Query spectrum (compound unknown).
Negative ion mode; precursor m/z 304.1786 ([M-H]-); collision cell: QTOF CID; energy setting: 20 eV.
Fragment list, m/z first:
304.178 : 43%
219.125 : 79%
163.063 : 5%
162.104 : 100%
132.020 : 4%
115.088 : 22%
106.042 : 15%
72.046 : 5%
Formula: C15H23N5O2
Rdbe: 7
Name: 3-{[(1-tert-butyl-4-cyano-1H-pyrrol-2-yl)carbamoyl](methyl)amino}-N-methylpropanamide
Smiles: CNC(=O)CCN(C)C(=O)Nc1cc(C#N)cn1C(C)(C)C
